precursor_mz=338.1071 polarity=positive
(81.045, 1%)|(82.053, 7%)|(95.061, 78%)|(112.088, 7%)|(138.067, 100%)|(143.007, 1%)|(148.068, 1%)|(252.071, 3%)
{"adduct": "[M+H]+", "formula": "C16H17ClFN3O2", "groups": "amide; benzene ring; imidazole; aryl fluoride; aryl chloride", "smiles": "C1CC(C(=O)NCCc2ncc[nH]2)C(c2ccc(Cl)c(F)c2)O1", "name": "(2R,3R)-2-(4-chloro-3-fluorophenyl)-N-[2-(1H-imidazol-2-yl)ethyl]oxolane-3-carboxamide", "instrument": "Bruker timsTOF Pro 2", "collision_energy": "40 eV", "ccs": "176.0"}
